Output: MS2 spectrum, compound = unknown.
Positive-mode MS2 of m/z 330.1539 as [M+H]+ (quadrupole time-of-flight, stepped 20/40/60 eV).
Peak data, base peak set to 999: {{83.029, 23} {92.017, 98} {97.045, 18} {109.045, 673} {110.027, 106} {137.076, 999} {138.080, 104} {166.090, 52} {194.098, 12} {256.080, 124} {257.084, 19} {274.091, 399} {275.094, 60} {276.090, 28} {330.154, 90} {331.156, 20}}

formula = C16H24FNO3S
rdbe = 5
smiles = CC(C)(C(=O)NCCS(=O)(=O)C(C)(C)C)c1ccc(F)cc1
